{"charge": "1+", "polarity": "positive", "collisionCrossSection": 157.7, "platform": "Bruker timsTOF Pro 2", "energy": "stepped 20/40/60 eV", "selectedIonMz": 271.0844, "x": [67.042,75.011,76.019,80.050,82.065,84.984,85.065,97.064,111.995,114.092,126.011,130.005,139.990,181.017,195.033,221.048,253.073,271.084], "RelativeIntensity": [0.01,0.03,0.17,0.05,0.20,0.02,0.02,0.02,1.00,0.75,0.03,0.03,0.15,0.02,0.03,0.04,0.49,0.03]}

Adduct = [M+H]+
Formula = C12H15ClN2O3
Groups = amide, alcohol, methoxy, pyridine, pyrrolidine, aryl chloride
Smiles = COC1CC(CO)N(C(=O)c2ccc(Cl)cn2)C1
